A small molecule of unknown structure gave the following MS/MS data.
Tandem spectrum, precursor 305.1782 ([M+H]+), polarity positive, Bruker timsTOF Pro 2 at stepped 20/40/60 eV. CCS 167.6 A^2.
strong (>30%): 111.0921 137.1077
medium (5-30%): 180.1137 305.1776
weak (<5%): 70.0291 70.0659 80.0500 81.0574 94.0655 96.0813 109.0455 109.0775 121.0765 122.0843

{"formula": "C16H21FN4O", "groups": "urea; benzene ring; pyrazole; aryl fluoride", "smiles": "Cc1nn(C)c(C)c1C(C)NC(=O)NCc1cccc(F)c1"}
